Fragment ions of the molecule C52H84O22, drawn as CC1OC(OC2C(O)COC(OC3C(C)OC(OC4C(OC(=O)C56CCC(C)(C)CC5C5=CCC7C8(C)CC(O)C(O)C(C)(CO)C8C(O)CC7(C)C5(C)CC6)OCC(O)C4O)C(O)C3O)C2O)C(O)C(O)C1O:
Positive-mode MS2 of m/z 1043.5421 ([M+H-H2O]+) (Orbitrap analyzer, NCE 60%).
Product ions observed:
69.0332	40
71.0488	49
83.0489	100
85.0281	92
97.0282	52
111.0439	43
119.0853	41
145.1011	40
